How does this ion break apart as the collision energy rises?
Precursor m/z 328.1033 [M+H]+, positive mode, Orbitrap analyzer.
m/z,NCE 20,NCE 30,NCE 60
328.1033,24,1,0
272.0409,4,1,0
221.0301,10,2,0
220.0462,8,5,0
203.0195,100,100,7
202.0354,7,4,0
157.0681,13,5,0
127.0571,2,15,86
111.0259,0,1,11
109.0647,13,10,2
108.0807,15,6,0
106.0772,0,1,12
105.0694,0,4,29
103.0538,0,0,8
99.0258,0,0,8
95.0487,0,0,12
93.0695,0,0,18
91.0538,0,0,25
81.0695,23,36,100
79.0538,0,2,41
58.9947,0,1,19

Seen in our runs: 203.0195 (C8H11O2S2+) tops the low-energy scan, 81.0695 (C6H9+) tops the high-energy scan.
FRAGMENTS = 203.0195 C8H11O2S2+; 127.0571 C7H11S+; 109.0647 C7H9O+; 108.0807 C7H10N+; 95.0487 C6H7O+; 93.0695 C7H9+; 91.0538 C7H7+; 81.0695 C6H9+
FORMULA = C15H21NO3S2
SMILES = CC(C)(C)c1ccc(S(=O)(=O)NC(=O)C2CC=CCC2)s1
